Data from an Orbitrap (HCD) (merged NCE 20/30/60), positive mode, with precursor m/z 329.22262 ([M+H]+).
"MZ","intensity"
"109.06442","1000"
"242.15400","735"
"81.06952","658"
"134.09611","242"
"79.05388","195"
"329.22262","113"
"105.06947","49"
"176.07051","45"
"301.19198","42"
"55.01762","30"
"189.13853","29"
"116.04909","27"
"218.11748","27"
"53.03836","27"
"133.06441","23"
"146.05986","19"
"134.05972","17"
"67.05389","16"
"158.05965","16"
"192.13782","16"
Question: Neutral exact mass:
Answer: 328.2151
Question: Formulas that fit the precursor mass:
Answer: C20H28N2O2 (+0.8 ppm), C13H28N8S (-1.3 ppm), C10H29FN8OS (-4.8 ppm), C19H33ClO2 (-4.8 ppm); 13 CHNOPSFCl formulas within 5 ppm
Question: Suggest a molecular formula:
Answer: C20H28N2O2
Question: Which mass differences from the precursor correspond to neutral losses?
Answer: C2H4 (ethylene) to 301.19198; C4H9NO (morpholine) to 242.15400
Question: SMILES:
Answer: Cc1cccc(C(CNC(=O)C2C3CCCC32)N2CCOCC2)c1
